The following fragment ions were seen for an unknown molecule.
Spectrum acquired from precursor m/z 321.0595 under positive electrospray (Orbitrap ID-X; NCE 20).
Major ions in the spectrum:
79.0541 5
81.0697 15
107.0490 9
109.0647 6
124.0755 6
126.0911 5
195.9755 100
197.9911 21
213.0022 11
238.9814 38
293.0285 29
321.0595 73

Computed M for [M+H]+: 321.0595 - 1.0073 = 320.0522
Elemental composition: C15H17BrN2O, -0.6 ppm, RDBE 8.
Main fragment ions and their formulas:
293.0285 C13H14BrN2O+, loss of ethylene (C2H4)
238.9814 C9H8BrN2O+, loss of C6H10
197.9911 C8H9BrN+, loss of C7H9NO
195.9755 C8H7BrN+, loss of C7H11NO
81.0697 C6H9+, loss of C9H9BrN2O
Interpreted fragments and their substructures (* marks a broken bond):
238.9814 *C(=O)NN=C(C)c1ccc(Br)cc1
197.9911 *N=C(C)c1ccc(Br)cc1
195.9755 *N=C(C)c1ccc(Br)cc1
81.0697 *C1CC12CCC2
The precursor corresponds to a C15H17BrN2O species with structure CC(=NNC(=O)C1CC12CCC2)c1ccc(Br)cc1.
